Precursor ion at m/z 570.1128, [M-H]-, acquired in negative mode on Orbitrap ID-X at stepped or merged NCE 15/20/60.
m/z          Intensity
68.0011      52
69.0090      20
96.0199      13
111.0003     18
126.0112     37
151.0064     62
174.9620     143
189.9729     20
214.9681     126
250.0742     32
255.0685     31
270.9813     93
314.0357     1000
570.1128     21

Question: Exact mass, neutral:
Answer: 571.1212
Question: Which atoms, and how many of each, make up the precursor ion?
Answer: C27H26Cl2N5O3S-
Question: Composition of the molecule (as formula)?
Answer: C27H27Cl2N5O3S
Question: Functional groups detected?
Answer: amide; sulfonamide; guanidine; benzene ring; aryl chloride
Question: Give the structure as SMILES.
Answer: CC(C)C(N=C(NS(=O)(=O)c1ccc(Cl)cc1)N1CC(c2ccccc2)C(c2ccc(Cl)cc2)=N1)C(N)=O
